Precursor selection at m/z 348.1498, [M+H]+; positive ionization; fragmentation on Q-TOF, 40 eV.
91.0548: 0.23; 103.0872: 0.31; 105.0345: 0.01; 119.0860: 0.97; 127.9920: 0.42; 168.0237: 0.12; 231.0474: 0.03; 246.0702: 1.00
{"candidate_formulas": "C16H27ClNO3P (+2.3 ppm), C16H21N5O2S (+2.7 ppm), C11H22ClN9S (+5.1 ppm), C13H17N9O3 (-8.4 ppm); 65 CHNOPSFCl formulas within 10 ppm", "formula": "C16H21N5O2S", "precursor_ion": "C16H22N5O2S+", "name": "N-ethyl-2-({[5-(2-phenylpropan-2-yl)-1,3,4-thiadiazol-2-yl]carbamoyl}amino)acetamide", "smiles": "c1ccccc1C(C)(C)c1nnc(NC(=O)NCC(=O)NCC)s1"}
